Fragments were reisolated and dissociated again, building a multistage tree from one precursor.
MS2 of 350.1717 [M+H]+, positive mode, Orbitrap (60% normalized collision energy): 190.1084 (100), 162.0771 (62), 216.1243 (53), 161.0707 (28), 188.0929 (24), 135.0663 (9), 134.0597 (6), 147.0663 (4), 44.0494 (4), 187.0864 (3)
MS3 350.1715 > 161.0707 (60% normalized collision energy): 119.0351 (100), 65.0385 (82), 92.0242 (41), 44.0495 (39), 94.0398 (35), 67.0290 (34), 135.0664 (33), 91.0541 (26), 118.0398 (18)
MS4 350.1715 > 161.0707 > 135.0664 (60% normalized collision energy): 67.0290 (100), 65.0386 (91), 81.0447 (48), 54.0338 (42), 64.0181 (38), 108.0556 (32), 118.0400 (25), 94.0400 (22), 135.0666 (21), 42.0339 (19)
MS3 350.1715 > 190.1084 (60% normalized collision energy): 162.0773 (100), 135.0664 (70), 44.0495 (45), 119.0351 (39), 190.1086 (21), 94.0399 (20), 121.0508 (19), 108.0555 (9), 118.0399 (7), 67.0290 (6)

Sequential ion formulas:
C18H20N7O+ -(C9H11N5)-> C9H9N2O+
C18H20N7O+ -(C9H8N2O)-> C9H12N5+
FORMULA: C18H19N7O
SMILES: CCn1cnc2c(N3CCN(c4nc5ccccc5o4)CC3)ncnc21
